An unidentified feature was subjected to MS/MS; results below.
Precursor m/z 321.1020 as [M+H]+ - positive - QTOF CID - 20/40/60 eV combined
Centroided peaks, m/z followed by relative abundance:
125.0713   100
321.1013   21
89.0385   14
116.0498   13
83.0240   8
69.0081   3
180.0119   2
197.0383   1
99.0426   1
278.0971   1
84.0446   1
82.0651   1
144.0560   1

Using [M+H]+, the arithmetic 321.1020 - 1.0073 gives 320.0947 Da for M.
Neutral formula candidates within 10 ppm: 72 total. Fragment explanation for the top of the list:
C14H13F5N2O -0.3 ppm, 100%
C12H10F2N8O +0.5 ppm, 100%
C14H16N4O3S +1.3 ppm, 100%
Fragment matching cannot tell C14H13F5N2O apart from C14H16N4O3S; the correct formula is C14H16N4O3S (+1.3 ppm, RDBE 9).
MS2 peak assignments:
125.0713 C6H9N2O+, loss of C8H8N2O2S
116.0498 C8H6N+, loss of C6H11N3O3S
89.0385 C7H5+, loss of C7H12N4O3S
83.0240 C3H3N2O+, loss of C11H14N2O2S
The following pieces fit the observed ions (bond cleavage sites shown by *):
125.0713 *c1nnc(CC(C)C)o1
116.0498 *c1cccc(C)c1C#N
89.0385 *c1cccc(C)c1*
83.0240 *Cc1nnc(*)o1
The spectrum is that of 2-cyano-3-methyl-N-[5-(2-methylpropyl)-1,3,4-oxadiazol-2-yl]benzene-1-sulfonamide, C14H16N4O3S, SMILES Cc1cccc(S(=O)(=O)Nc2nnc(CC(C)C)o2)c1C#N.
